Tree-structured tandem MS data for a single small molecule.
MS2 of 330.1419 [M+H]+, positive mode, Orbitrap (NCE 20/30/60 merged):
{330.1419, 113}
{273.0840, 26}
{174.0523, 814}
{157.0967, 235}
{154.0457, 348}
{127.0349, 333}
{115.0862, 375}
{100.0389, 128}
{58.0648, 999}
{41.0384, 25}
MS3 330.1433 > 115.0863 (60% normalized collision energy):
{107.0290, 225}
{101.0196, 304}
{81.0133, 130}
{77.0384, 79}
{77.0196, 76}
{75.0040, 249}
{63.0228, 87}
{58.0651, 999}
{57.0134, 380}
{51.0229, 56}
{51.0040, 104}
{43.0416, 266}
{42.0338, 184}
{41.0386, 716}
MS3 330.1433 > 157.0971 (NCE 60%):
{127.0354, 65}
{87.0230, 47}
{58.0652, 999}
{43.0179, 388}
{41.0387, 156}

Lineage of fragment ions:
C15H19F3N3O2+ -(C10H8F3NO)-> C5H11N2O+
C15H19F3N3O2+ -(C8H6F3N)-> C7H13N2O2+
Formula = C15H18F3N3O2
Smiles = NC(CC(=O)NCC(=O)NC1CC1)Cc1cc(F)c(F)cc1F
